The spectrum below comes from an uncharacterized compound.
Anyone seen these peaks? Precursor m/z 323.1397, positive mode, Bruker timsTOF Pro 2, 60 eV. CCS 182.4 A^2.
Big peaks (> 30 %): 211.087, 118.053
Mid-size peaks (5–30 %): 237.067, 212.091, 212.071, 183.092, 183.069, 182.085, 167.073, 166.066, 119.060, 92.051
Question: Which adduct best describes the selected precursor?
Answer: [M+H]+
Question: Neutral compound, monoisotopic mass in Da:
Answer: 322.1317
Question: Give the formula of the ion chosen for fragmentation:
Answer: C19H19N2O3+
Question: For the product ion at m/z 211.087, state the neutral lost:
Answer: C6H8O2
Question: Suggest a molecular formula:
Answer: C19H18N2O3
Question: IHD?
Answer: 12
Question: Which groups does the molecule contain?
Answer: amide, benzene ring
Question: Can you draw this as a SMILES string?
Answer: O=C(Nc1ccc(-c2nc3ccccc3o2)cc1)C1CCCOC1
